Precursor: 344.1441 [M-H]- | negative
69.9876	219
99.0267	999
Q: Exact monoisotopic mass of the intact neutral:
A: 345.1511
Q: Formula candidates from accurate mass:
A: C10H25ClFN7OS (0.0 ppm), C18H23N3O2S (+0.8 ppm), C17H25ClFNO3 (+2.0 ppm); 29 CHNOPSFCl formulas within 5 ppm
Q: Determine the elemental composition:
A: C18H23N3O2S
Q: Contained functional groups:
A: amide; benzene ring
Q: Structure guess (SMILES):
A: CCCc1nnsc1C(=O)NCC1(c2ccccc2)CCOCC1
Q: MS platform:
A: Orbitrap ID-X
Q: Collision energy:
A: NCE 60
